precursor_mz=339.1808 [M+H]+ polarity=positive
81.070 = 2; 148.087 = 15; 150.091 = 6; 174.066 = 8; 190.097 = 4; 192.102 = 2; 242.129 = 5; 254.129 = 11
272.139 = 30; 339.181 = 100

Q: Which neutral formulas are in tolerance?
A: C9H20F2N10O2 (-1.0 ppm), C15H27FO7 (-1.6 ppm), C19H22N4O2 (-2.2 ppm), C12H27FN6S2 (+3.7 ppm); 20 CHNOPSFCl formulas within 5 ppm
Q: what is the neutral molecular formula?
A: C19H22N4O2
Q: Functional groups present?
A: amide, benzene ring, imidazole
Q: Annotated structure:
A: Cc1nc2ccc(NC(=O)CC3(n4cccc4)CCOCC3)cc2[nH]1
Q: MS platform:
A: Orbitrap ID-X
Q: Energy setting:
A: NCE 20
